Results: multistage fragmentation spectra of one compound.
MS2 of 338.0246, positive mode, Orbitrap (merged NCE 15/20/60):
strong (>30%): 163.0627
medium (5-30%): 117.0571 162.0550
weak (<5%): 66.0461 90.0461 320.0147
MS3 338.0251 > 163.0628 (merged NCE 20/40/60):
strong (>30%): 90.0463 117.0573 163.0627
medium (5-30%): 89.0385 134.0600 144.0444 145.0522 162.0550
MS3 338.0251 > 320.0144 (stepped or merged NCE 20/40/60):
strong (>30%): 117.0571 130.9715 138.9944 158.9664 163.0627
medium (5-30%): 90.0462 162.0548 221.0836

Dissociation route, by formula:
C15H13ClNO4S+ -(C6H4ClO2S)-> C9H9NO2+
C15H13ClNO4S+ -(H2O)-> C15H11ClNO3S+
The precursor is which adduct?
[M+H]+
Q: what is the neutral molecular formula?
C15H12ClNO4S
Write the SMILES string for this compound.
O=S(=O)(c1ccccc1Cl)N1CCc2cccc(C(=O)O)c21
